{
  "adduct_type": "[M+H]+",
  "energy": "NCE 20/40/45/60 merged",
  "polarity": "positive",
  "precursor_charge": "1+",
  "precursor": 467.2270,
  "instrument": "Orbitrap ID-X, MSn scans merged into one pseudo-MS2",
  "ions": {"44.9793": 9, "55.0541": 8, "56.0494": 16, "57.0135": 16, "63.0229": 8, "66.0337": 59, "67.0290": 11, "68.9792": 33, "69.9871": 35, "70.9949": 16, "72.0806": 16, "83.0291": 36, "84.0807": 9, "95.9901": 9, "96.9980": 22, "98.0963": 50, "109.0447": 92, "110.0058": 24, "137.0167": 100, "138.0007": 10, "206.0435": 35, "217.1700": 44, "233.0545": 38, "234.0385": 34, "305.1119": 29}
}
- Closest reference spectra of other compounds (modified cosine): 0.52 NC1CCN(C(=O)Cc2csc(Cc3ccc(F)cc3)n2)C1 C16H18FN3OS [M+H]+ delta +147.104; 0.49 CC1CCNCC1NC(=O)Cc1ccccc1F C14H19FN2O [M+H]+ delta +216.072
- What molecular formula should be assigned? C26H31FN4OS
- Which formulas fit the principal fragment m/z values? 234.0385 C12H9FNOS+, 233.0545 C12H10FN2S+, 217.1700 C14H21N2+, 206.0435 C11H9FNS+, 137.0167 C6H5N2S+, 109.0447 C7H6F+, 98.0963 C6H12N+, 66.0337 C4H4N+
- What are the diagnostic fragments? 109.0447 = fluorobenzyl
- Notes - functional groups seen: amide, tertiary amine, aniline nitrogen, benzene ring, piperazine, thiazole, aryl fluoride
- Putative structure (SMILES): O=C(Cc1csc(Cc2ccc(F)cc2)n1)NCCCCN1CCN(c2ccccc2)CC1
